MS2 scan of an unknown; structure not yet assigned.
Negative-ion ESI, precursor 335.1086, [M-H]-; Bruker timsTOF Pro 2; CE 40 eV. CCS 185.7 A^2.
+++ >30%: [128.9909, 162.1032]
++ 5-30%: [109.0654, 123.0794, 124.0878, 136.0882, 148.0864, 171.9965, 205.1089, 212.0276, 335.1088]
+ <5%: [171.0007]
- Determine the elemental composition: C16H18ClFN4O
- Elucidated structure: CC(C)c1nc2n(n1)CC(NC(=O)c1cc(F)cc(Cl)c1)CC2
